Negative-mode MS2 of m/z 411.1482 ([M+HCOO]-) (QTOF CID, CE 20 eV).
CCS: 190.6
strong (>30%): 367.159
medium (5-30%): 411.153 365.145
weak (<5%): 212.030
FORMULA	C17H20F2N4O3
FRAGMENTS	367.159 C17H21F2N4O3-; 365.145 C17H19F2N4O3-
GROUPS	amide; pyridine; morpholine
SMILES	CC1CN(C(=O)c2ccc3nnc(C(F)F)n3c2)CC2(CCOCC2)O1
